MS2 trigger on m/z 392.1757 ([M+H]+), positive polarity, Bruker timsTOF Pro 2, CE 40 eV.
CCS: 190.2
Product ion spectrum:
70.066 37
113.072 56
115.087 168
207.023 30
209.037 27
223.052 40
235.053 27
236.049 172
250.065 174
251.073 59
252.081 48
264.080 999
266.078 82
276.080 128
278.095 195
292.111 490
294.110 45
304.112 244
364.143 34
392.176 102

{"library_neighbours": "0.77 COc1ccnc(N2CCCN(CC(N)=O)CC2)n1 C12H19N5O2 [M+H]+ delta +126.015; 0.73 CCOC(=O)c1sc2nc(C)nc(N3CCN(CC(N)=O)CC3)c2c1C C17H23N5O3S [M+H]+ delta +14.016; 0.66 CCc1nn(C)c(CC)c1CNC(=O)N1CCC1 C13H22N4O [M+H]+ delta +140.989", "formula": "C18H25N5O3S", "fragments": "304.112 C15H18N3O2S+, 292.111 C14H18N3O2S+, 264.080 C12H14N3O2S+", "smiles": "CCOC(=O)c1sc2nc(C)nc(N3CCCN(CC(N)=O)CC3)c2c1C", "name": "ethyl 4-[4-(carbamoylmethyl)-1,4-diazepan-1-yl]-2,5-dimethylthieno[2,3-d]pyrimidine-6-carboxylate"}
